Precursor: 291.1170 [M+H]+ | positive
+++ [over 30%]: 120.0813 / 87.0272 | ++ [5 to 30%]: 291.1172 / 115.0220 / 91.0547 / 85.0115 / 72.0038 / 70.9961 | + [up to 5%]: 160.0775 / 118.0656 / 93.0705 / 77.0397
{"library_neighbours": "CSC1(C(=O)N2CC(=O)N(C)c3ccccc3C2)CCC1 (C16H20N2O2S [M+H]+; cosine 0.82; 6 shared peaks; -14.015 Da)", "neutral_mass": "290.1089", "formula": "C15H18N2O2S", "fragments": "120.0813 C8H10N+; 91.0547 C7H7+; 87.0272 C4H7S+", "smiles": "CSC1(C(=O)N2CC(=O)N(C)c3ccccc3C2)CC1", "instrument": "Bruker timsTOF Pro 2", "collision_energy": "20/40/60 eV combined"}
